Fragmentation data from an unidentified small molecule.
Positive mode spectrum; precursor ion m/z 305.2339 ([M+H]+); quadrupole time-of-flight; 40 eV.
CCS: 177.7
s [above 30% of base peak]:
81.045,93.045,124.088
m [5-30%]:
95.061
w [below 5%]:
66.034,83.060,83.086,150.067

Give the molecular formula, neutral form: C17H28N4O. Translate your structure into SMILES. CC(C)CC1(CNC(=O)N(C)Cc2cnccn2)CCCC1.
